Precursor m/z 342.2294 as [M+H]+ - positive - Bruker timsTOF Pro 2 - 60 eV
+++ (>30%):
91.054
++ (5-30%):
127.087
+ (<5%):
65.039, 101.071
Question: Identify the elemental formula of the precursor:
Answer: C19H28N5O+
Question: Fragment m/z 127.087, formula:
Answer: C6H11N2O+
Question: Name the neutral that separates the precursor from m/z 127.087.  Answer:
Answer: C13H17N3
Question: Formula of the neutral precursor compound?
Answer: C19H27N5O
Question: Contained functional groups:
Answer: tertiary amine; urea; benzene ring; piperazine; imidazole
Question: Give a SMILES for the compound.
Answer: CC(Cn1ccnc1)NC(=O)N1CCN(Cc2ccccc2)CC1C
